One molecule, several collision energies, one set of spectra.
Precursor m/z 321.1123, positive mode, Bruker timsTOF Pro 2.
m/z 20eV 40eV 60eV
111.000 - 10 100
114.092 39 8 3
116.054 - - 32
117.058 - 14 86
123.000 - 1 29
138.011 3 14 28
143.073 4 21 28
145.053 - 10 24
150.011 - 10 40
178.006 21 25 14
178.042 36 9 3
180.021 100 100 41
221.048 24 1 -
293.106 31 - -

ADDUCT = [M+H]+
FORMULA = C15H17ClN4O2
SMILES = CC1CCOCCN1C(=O)c1cn(-c2cccc(Cl)c2)nn1
